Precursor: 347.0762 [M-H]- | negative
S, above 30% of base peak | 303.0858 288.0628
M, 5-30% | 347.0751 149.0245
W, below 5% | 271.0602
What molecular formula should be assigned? C17H16O8
Peak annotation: 303.0858 C16H15O6-; 288.0628 C15H12O6-; 149.0245 C8H5O3-
Which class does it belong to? Benzenoids > Benzene and substituted derivatives > Diphenylethers
Does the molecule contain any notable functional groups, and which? carboxylic acid; ester; phenol; methoxy; benzene ring
Top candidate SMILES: COC(=O)c1cc(OC)cc(O)c1Oc1cc(C)cc(O)c1C(=O)O
Instrument: Orbitrap ID-X
CE: 20% (normalized)
